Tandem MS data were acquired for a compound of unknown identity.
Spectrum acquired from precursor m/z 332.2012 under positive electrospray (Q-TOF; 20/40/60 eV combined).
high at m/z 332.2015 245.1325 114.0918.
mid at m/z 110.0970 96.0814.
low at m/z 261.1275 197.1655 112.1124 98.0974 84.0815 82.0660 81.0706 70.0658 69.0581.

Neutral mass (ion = [M+H]+): 332.2012 - 1.0073 = 331.1939 Da.
A 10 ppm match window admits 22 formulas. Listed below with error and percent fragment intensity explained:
C23H25NO +0.9 ppm, 66%
C13H23F2N7O +2.1 ppm, 66%
C20H26FNO2 -2.5 ppm, 66%
C15H29N3O3S +2.9 ppm, 97%
C12H25N7O4 -8.7 ppm, 66%
m/z 197.1655 unexplained by C23H25NO; explained by C15H29N3O3S as C11H21N2O+.
The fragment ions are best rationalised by C15H29N3O3S (delta +2.9 ppm, RDBE 3).
Major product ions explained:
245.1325 C11H21N2O2S+, loss of morpholine (C4H9NO)
114.0918 C6H12NO+, loss of C9H18N2O2S
112.1124 C7H14N+, loss of C8H16N2O3S
110.0970 C7H12N+, loss of C8H18N2O3S
96.0814 C6H10N+, loss of C9H20N2O3S
84.0815 C5H10N+, loss of C10H20N2O3S; tetrahydropyridinium (piperidine type)
82.0660 C5H8N+, loss of C10H22N2O3S
70.0658 C4H8N+, loss of C11H22N2O3S; pyrrolinium (proline/pyrrolidine immonium)
The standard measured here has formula C15H29N3O3S and structure O=S(=O)(C1CCN(CCN2CCOCC2)CC1)N1CCCC1.
